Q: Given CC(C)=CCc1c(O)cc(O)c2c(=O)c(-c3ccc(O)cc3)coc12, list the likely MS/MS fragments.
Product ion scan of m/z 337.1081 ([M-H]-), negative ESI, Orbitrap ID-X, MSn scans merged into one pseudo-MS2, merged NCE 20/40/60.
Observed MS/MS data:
short (<5%): [209.0606, 181.0658, 198.0684]
medium (5-30%): [253.0505, 225.0556, 282.0532, 281.0453, 226.0634]
tall (>30%): [337.1080]
